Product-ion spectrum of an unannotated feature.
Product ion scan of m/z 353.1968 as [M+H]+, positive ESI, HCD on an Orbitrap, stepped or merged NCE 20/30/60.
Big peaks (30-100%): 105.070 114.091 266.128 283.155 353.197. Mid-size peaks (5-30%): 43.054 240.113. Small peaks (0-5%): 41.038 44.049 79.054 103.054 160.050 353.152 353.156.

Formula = C20H24N4O2
Smiles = Cc1cccc(Cn2c(=O)n(CCNC(=O)C(C)C)c3ncccc32)c1
Name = 2-METHYL-N-(2-{1-[(3-METHYLPHENYL)METHYL]-2-OXO-1H,2H,3H-IMIDAZO[4,5-B]PYRIDIN-3-YL}ETHYL)PROPANAMIDE
